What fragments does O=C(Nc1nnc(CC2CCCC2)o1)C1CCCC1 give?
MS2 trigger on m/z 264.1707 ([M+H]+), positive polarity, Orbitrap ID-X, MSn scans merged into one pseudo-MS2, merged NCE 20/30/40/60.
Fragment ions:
> 30 %: 168.1129 [C8H14N3O+]; 67.0541 [C5H7+]; 69.0697 [C5H9+]
5–30 %: 55.0542 [C4H7+]; 151.0865 [C8H11N2O+]; 264.1705 [C14H22N3O2+]; 43.0291 [CH3N2+]; 83.0854 [C6H11+]
≤ 5 %: 81.0698 [C6H9+]; 41.0386 [C3H5+]; 97.0645 [C6H9O+]; 57.0447 [C2H5N2+]
